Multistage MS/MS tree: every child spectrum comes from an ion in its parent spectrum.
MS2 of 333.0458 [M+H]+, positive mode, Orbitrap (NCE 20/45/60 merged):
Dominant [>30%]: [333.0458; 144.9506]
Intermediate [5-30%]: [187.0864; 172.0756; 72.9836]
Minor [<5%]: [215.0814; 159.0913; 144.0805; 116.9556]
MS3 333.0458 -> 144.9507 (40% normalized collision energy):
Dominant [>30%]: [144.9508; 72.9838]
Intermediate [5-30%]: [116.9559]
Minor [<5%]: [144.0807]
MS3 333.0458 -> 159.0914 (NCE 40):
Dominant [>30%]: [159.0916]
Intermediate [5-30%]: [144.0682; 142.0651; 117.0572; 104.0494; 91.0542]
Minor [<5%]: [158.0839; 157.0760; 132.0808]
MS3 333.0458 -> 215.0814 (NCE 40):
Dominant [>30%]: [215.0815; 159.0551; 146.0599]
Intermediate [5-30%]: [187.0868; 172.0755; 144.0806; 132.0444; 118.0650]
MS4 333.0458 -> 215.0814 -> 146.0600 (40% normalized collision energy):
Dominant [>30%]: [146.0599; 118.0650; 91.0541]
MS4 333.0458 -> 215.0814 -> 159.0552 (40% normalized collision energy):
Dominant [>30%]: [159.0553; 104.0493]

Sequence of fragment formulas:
C16H14ClN2O2S+ -(C11H12N2O)-> C5H2ClOS+
C16H14ClN2O2S+ -(C6H3ClO2S)-> C10H11N2+
C16H14ClN2O2S+ -(C4H3ClS)-> C12H11N2O2+ -(C3H4O)-> C9H7N2O+
1. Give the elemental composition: C16H13ClN2O2S
2. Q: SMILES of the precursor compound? Cc1coc(-c2cc(NC(=O)c3ccc(Cl)s3)ccc2C)n1
